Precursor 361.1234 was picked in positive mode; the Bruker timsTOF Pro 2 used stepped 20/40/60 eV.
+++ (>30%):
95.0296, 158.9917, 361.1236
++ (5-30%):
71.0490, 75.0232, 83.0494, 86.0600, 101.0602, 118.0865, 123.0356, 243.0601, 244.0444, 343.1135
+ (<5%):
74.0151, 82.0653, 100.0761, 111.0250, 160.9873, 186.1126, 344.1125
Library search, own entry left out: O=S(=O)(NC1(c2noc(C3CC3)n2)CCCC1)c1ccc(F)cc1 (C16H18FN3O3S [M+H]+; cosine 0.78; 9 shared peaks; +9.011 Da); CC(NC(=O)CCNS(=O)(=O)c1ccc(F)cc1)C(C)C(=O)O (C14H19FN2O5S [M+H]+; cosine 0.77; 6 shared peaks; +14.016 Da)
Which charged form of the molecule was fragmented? [M+H]+
Monoisotopic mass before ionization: 360.1155
Empirical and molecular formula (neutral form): C15H21FN2O5S
Precursor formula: C15H22FN2O5S+
Major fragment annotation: 158.9917 C6H4FO2S+, 118.0865 C5H12NO2+, 95.0296 C6H4F+
DBE: 6
Molecular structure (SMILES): O=C(CCCNS(=O)(=O)c1ccc(F)cc1)NC1(CO)CCOC1
